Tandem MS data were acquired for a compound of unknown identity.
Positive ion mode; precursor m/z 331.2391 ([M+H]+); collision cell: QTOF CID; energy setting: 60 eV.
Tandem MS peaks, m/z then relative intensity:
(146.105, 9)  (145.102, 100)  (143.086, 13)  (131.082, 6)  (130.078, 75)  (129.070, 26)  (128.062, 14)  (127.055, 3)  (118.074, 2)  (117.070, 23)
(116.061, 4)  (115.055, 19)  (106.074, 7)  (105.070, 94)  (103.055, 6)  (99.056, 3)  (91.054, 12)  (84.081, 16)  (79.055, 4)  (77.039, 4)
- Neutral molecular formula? C20H30N2O2
- Structure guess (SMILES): COCCC(=O)N1CCC(NC2c3cc(C)ccc3CC2C)CC1
